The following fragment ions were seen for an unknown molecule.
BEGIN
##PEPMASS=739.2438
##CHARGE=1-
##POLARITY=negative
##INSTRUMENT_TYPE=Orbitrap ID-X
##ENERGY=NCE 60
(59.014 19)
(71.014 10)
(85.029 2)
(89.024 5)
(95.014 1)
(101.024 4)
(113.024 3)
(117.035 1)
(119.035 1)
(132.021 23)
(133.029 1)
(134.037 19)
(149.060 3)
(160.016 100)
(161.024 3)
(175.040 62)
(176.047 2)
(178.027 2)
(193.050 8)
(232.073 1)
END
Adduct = [M-H]-
Formula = C34H44O18
Smiles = COc1cc(C=CC(=O)OC(C)(C)C(OC2OC(CO)C(O)C(O)C2O)C(=O)OCc2ccc(OC3OC(CO)C(O)C(O)C3O)cc2)ccc1O
